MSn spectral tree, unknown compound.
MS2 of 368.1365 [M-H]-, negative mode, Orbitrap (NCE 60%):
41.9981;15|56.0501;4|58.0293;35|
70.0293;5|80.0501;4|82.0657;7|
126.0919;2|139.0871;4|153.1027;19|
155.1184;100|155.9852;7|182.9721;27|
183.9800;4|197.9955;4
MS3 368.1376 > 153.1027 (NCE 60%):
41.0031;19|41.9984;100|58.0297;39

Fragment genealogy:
C17H23ClN3O4- -(C9H10ClNO3)-> C8H13N2O-
What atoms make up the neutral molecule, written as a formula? C17H24ClN3O4
2D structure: COc1cc(NC(=O)N2CCCC(CNC(C)=O)C2)c(OC)cc1Cl
